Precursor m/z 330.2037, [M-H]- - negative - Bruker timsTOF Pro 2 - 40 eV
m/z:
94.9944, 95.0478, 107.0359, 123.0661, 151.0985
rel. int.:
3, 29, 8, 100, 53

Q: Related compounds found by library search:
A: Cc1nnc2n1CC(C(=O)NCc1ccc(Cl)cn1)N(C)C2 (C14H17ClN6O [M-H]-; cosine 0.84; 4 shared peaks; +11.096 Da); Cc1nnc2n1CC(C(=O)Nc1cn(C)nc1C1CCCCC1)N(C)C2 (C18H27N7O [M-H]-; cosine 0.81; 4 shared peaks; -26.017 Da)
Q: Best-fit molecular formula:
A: C16H25N7O
Q: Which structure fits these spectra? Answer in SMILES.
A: Cc1c(NC(=O)C2Cn3c(C)nnc3CN2C)cnn1CC(C)C
